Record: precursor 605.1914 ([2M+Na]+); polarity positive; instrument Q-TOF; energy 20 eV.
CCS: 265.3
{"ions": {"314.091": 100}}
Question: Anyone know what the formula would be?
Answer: C17H13N3O2
